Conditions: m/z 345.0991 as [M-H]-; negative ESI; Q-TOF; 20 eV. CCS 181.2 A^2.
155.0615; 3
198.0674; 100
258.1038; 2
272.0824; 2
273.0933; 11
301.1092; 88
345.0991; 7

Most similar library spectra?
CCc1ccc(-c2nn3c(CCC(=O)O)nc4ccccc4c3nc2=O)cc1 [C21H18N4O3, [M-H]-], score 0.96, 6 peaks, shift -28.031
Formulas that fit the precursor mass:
C19H14N4O3 (-0.6 ppm), C13H28Cl2N2S2 (-2.1 ppm), C14H20FN2O5P (-8.7 ppm); 90 CHNOPSFCl formulas within 10 ppm
What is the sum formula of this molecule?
C19H14N4O3
Peak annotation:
301.1092 C18H13N4O-
Neutral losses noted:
CO2 (carbon dioxide) to 301.1092
Degree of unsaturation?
15
Report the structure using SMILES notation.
O=C(O)CCc1nc2ccccc2c2nc(=O)c(-c3ccccc3)nn12
